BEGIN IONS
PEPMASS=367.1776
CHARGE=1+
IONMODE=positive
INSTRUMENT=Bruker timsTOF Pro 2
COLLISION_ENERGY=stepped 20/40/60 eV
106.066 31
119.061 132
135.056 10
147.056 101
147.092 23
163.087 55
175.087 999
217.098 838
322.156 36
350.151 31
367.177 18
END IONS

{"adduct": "[M+H]+", "formula": "C20H22N4O3", "fragments": "350.151 C20H20N3O3+; 322.156 C19H20N3O2+; 217.098 C12H13N2O2+; 175.087 C10H11N2O+; 163.087 C9H11N2O+; 147.056 C8H7N2O+; 119.061 C7H7N2+; 106.066 C7H8N+", "groups": "amide, benzene ring, imidazole", "smiles": "CCn1c(=O)n(CCC(=O)NC(C(N)=O)c2ccccc2)c2ccccc21"}
